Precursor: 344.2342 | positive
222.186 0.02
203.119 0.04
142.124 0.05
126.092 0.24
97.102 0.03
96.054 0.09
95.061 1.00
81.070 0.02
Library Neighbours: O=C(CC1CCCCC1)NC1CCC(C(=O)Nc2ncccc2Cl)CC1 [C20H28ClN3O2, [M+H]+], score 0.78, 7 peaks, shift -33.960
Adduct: [M+H]+
Neutral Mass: 343.2260
Formula: C20H29N3O2
Smiles: O=C(CC1CCCCC1)NC1CCC(C(=O)Nc2ccncc2)CC1
Instrument: Bruker timsTOF Pro 2
Collision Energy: 40 eV
Ccs: 191.7
